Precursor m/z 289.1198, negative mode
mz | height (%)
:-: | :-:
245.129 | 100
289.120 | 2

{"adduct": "[M-H]-", "formula": "C15H18N2O4", "precursor_ion": "C15H17N2O4-", "rdbe": "8", "smiles": "O=C(O)C1(C(=O)N2CCN(c3cccc(O)c3)CC2)CC1", "instrument": "Bruker timsTOF Pro 2", "collision_energy": "20 eV", "ccs": "164.5"}
